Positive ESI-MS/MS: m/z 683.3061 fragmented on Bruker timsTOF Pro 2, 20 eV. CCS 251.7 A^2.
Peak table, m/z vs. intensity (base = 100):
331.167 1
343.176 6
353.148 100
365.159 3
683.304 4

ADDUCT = [2M+Na]+
NEUTRAL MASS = 330.1580
FORMULA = C18H22N2O4
FRAGMENTS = 353.148 C18H22N2NaO4+
